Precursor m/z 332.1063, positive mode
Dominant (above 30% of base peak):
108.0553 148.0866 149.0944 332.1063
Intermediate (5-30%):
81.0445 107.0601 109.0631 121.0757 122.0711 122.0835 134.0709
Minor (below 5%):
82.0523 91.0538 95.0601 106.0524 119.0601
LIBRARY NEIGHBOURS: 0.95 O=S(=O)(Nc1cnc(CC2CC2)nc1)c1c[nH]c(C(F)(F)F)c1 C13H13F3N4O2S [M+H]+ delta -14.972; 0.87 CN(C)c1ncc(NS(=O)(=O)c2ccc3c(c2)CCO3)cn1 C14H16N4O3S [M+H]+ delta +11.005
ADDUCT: [M+H]+
FORMULA: C16H17N3O3S
DIAGNOSTIC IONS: 91.0538 = benzyl/tropylium
RDBE: 10
SMILES: O=S(=O)(Nc1cnc(CC2CC2)nc1)c1ccc2c(c1)COC2
NAME: N-[2-(cyclopropylmethyl)pyrimidin-5-yl]-1,3-dihydro-2-benzofuran-5-sulfonamide
INSTRUMENT: Orbitrap ID-X, MSn scans merged into one pseudo-MS2
COLLISION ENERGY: merged NCE 15/20/40/60
